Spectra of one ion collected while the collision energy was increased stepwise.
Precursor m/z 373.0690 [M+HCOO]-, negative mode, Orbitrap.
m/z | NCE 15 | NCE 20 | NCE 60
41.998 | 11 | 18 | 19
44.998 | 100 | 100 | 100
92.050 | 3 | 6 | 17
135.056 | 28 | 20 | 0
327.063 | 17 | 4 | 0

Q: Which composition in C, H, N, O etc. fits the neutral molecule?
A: C17H16N2OS2
Q: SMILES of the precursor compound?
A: O=C(NCCc1ccc(-c2cccs2)s1)Nc1ccccc1
Q: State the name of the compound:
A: 3-(2-{[2,2'-bithiophene]-5-yl}ethyl)-1-phenylurea
